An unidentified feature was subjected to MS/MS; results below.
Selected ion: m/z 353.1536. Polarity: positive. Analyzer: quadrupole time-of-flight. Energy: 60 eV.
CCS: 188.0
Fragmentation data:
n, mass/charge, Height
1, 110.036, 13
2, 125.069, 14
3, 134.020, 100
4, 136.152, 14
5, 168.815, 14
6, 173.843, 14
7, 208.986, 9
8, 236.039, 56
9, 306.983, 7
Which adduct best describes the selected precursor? [M+H]+. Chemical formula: C17H24N2O4S. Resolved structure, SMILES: Cc1cccc(S(=O)(=O)N2CCC(C3CCC(C(N)=O)O3)CC2)c1.
